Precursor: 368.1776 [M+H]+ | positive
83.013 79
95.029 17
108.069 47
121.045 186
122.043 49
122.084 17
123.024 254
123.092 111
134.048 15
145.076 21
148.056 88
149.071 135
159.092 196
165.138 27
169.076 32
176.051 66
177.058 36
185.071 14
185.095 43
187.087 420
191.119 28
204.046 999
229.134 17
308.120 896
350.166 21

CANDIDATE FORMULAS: C21H22FN3O2 (+2.0 ppm), C17H31Cl2NO3 (+6.1 ppm), C10H22FN9O5 (-6.7 ppm); 59 CHNOPSFCl formulas within 10 ppm
FORMULA: C21H22FN3O2
GROUPS: amide; aniline nitrogen; benzene ring; aryl fluoride
SMILES: CC(C)N(C)c1ccccc1NC(=O)Cc1coc(-c2ccc(F)cc2)n1
INSTRUMENT: Bruker timsTOF Pro 2
COLLISION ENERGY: 40 eV
CCS: 188.7
